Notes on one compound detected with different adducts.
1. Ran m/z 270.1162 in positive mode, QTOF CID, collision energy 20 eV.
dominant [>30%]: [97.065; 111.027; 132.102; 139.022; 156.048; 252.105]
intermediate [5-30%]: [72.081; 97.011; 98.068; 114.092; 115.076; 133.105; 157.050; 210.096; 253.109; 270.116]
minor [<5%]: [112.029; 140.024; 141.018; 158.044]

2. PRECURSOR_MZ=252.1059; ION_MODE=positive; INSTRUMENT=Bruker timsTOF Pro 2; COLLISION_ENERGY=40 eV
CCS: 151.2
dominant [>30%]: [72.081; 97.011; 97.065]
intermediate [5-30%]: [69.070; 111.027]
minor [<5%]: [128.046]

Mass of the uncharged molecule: 269.1089 from 270.1162 as [M+H]+; 269.1092 from 252.1059 as [M+H-H2O]+.
1. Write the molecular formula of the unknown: C13H19NO3S
2. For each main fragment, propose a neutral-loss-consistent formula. from the [M+H-H2O]+ precursor, 111.027 C6H7S+, 97.065 C6H9O+, 97.011 C5H5S+, 72.081 C4H10N+, 69.070 C5H9+
3. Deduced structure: CCC(C)(CC(=O)O)NC(=O)CCc1ccsc1
